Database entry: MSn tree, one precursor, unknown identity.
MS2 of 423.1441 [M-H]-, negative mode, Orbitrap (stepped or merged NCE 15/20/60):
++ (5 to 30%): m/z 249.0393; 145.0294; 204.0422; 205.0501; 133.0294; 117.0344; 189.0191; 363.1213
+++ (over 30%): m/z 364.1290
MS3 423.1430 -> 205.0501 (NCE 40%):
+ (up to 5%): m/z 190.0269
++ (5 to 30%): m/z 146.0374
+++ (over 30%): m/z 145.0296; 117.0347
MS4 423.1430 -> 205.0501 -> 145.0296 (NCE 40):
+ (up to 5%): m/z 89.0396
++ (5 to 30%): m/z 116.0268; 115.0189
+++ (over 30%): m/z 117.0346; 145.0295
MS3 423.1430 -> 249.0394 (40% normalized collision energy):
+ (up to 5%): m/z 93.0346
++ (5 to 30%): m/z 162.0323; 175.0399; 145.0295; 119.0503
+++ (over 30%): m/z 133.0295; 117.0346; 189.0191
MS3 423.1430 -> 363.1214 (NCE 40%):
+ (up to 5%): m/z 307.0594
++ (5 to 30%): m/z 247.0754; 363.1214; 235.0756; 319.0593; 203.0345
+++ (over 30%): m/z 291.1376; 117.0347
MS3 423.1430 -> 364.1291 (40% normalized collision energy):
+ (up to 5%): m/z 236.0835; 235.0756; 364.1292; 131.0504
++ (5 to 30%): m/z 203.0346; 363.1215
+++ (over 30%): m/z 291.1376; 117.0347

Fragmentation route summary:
C24H23O7- -(C13H14O3)-> C11H9O4- -(C2H4O2)-> C9H5O2-
C24H23O7- -(C12H14O)-> C12H9O6-
C24H23O7- -(C2H4O2)-> C22H19O5-
C24H23O7- -(C2H3O2)-> C22H20O5-
1. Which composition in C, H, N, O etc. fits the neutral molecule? C24H24O7
2. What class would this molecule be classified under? Fatty Acyls / Fatty acid esters
3. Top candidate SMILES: COC(=O)C1(Cc2ccc(O)c(CC=C(C)C)c2)OC(=O)C(O)=C1c1ccc(O)cc1
4. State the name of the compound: butyrolactone i
